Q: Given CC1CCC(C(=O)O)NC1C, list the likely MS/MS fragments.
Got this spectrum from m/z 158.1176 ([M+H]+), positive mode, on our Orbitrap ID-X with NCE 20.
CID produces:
productMz = [69.0697, 74.0235, 80.0244, 95.0854, 112.1120, 123.0805, 158.1177]
RelativeIntensity = [21, 25, 132, 215, 956, 21, 999]
assignment = ["C5H9+", "C2H4NO2+", "", "C7H11+", "C7H14N+", "C8H11O+", "C8H16NO2+"]
